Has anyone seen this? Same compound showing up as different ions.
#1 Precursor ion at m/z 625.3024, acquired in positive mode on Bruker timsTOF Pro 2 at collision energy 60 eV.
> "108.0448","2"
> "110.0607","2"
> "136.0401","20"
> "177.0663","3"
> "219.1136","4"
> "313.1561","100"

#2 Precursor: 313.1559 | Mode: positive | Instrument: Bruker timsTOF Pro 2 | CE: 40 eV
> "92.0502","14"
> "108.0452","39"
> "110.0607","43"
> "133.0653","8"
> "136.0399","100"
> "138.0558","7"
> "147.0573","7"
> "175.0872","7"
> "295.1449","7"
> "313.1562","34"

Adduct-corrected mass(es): 312.1476 from 625.3024 as [2M+H]+; 312.1486 from 313.1559 as [M+H]+.
1. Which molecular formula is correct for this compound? C18H20N2O3
2. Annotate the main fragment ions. from the [M+H]+ precursor, 136.0399 C7H6NO2+; 133.0653 C9H9O+; 110.0607 C6H8NO+; 108.0452 C6H6NO+; 92.0502 C6H6N+
3. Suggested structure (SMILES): Cc1cc(C(=O)N2CCC(c3ccc(O)cc3)CC2)cc(O)n1
